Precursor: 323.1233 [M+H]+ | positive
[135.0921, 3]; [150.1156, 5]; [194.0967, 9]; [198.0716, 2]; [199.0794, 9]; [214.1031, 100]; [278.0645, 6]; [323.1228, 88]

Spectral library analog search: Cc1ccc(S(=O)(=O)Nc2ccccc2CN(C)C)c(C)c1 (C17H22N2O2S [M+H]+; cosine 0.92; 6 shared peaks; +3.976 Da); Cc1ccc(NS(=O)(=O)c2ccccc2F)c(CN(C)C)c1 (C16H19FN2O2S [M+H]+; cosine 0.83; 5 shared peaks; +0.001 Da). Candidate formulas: C16H16F6 (+1.3 ppm), C16H19FN2O2S (+2.8 ppm), C11H15ClN10 (-2.9 ppm), C7H18F3N6O3P (+9.4 ppm); 62 CHNOPSFCl formulas within 10 ppm. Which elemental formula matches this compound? C16H19FN2O2S. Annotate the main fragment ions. 278.0645 C14H13FNO2S+, 150.1156 C9H14N2+. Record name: N-{2-[(dimethylamino)methyl]phenyl}-2-fluoro-4-methylbenzene-1-sulfonamide. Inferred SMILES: Cc1ccc(S(=O)(=O)Nc2ccccc2CN(C)C)c(F)c1. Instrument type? Bruker timsTOF Pro 2. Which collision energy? 20 eV.
